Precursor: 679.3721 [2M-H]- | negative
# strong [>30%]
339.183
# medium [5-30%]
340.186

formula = C19H24N4O2
rdbe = 10
instrument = Bruker timsTOF Pro 2
collision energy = 40 eV
ccs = 257.5
